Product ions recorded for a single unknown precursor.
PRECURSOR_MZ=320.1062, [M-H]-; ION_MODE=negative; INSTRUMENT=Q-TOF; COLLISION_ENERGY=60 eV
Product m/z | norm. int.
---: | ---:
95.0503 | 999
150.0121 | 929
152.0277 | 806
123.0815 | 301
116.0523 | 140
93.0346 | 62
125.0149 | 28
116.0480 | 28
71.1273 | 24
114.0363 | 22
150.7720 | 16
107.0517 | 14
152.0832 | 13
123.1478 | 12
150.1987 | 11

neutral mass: 321.1132
precursor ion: C17H19ClNO3-
fragments: 152.0277 C8H7ClN-; 150.0121 C8H5ClN-; 123.0815 C8H11O-; 116.0523 C8H6N-; 95.0503 C6H7O-; 93.0346 C6H5O-
formula: C17H20ClNO3
rdbe: 8
groups: carboxylic acid; amide; benzene ring; aryl chloride
name: 4-[2-(5-chloro-2,3-dihydro-1H-indol-1-yl)-2-oxoethyl]cyclohexane-1-carboxylic acid
smiles: O=C(O)C1CCC(CC(=O)N2CCc3cc(Cl)ccc32)CC1
